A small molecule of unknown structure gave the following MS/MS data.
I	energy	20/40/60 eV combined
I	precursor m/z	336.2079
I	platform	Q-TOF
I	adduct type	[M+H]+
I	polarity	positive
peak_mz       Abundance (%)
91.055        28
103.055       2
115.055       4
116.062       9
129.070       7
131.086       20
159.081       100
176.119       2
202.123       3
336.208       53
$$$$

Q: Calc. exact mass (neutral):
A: 335.1998
Q: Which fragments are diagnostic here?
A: 91.055 = benzyl/tropylium
Q: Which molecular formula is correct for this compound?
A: C21H25N3O
Q: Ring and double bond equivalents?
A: 11
Q: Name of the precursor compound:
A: 1-[(pyridin-2-yl)methyl]-4-(5,6,7,8-tetrahydronaphthalene-2-carbonyl)piperazine
Q: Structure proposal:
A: O=C(c1ccc2c(c1)CCCC2)N1CCN(Cc2ccccn2)CC1
